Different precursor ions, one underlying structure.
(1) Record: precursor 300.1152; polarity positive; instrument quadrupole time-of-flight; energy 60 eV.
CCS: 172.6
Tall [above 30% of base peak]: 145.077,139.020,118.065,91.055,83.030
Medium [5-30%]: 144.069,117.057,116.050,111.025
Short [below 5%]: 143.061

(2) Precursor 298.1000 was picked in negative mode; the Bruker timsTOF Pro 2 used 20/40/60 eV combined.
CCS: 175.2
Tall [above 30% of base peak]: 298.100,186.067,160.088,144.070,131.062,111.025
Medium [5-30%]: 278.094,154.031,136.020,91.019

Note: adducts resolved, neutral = 299.1079 from 300.1152 as [M+H]+; 299.1073 from 298.1000 as [M-H]-.
1. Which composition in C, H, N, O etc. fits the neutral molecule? C16H14FN3O2
2. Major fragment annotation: from the [M-H]- precursor, 186.067 C10H8N3O-, 160.088 C9H10N3-, 144.070 C9H8N2-, 131.062 C8H7N2-, 111.025 C6H4FO-
3. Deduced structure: Cc1cccc2[nH]c(CNC(=O)c3ccc(O)cc3F)nc12
